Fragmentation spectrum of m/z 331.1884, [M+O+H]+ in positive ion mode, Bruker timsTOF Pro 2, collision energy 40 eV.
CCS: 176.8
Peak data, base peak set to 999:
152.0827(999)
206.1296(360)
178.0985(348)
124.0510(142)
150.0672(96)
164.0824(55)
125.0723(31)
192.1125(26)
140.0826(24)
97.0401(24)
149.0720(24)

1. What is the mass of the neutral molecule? 314.1855
2. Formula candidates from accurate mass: C16H22N6O (+2.2 ppm), C15H26N2O5 (+6.5 ppm), C13H28F2N2O2S (+7.2 ppm); 24 CHNOPSFCl formulas within 10 ppm
3. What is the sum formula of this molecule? C16H22N6O
4. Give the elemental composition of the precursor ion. C16H23N6O2+
5. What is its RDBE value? 9
6. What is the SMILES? CCOc1cc(N2CCCC(c3nncn3C3CC3)C2)ncn1
